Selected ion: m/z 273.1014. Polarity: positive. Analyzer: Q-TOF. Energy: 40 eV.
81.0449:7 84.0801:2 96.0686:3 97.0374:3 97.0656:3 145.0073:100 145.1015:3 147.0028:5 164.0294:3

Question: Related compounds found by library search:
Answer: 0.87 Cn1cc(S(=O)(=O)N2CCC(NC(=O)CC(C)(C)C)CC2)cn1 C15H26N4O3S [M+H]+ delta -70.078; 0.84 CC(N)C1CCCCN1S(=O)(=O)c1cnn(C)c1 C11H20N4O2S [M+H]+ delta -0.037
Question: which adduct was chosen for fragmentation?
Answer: [M+H]+
Question: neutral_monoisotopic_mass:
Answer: 272.0943
Question: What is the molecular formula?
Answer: C10H16N4O3S
Question: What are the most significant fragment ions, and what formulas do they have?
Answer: 145.0073 C4H5N2O2S+, 81.0449 C4H5N2+
Question: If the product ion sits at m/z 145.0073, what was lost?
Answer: C6H12N2O
Question: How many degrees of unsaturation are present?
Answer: 5
Question: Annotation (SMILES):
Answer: Cc1[nH]ncc1S(=O)(=O)N(C)CC(=O)NC1CC1
